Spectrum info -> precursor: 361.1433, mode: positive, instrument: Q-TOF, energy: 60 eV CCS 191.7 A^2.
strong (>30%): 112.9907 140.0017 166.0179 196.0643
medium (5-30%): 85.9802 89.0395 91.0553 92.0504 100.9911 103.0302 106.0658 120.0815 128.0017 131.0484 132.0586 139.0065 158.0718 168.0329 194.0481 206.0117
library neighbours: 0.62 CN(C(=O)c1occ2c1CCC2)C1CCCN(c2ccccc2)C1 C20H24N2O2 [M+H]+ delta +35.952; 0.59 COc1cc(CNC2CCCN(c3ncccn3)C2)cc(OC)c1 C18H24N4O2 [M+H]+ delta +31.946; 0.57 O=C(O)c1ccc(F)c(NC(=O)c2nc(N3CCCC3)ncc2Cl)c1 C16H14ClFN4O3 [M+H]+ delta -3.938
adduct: [M+H]+
formula: C18H21ClN4O2
fragments: 196.0643 C9H11ClN3+; 166.0179 C7H5ClN3+; 140.0017 C5H3ClN3+; 139.0065 C6H4ClN2+; 128.0017 C4H3ClN3+; 112.9907 C4H2ClN2+; 92.0504 C6H6N+; 89.0395 C7H5+
diagnostic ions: 91.0553 = benzyl/tropylium
rdbe: 10
smiles: COCc1cccc(NC(=O)c2nc(N3CCCCC3)ncc2Cl)c1
